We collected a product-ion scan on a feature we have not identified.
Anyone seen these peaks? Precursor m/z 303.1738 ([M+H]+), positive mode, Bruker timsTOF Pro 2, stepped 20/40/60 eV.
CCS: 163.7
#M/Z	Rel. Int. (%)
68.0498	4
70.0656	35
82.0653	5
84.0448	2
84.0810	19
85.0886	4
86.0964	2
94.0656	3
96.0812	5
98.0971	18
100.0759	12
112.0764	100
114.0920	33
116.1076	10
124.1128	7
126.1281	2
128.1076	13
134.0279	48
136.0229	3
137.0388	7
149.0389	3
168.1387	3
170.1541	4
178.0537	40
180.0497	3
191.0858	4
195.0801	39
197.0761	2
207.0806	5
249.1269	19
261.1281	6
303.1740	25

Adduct [M+H]+ -> M = 303.1738 - 1.0073 = 302.1665 Da
Candidate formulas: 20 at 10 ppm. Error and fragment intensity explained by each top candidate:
C14H26N2O3S +0.4 ppm, 99%
C12H20F2N6O -0.5 ppm, 76%
C14H24ClFN4 -2.7 ppm, 68%
C15H19FN6 +3.3 ppm, 97%
C10H22N8OS +9.3 ppm, 91%
best_formula=C14H26N2O3S ppm_error=+0.4 rdbe=3
What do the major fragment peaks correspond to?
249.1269 C10H21N2O3S+, loss of C4H6
195.0801 C6H15N2O3S+, loss of C8H12
178.0537 C6H12NO3S+, loss of C8H15N
134.0279 C4H8NO2S+, loss of C10H19NO
114.0920 C6H12NO+, loss of C8H15NO2S
112.0764 C6H10NO+, loss of C8H17NO2S
70.0656 C4H8N+, loss of C10H19NO3S
Portions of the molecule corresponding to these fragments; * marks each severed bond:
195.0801 *N(*)S(=O)(=O)N1CC(C)OCC1C
178.0537 *S(=O)(=O)N1CC(C)OCC1C
114.0920 *N1CC(C)OCC1C
112.0764 *N1CC(C)OCC1C
The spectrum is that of N,N-bis(cyclopropylmethyl)-2,5-dimethylmorpholine-4-sulfonamide, C14H26N2O3S, SMILES CC1CN(S(=O)(=O)N(CC2CC2)CC2CC2)C(C)CO1.
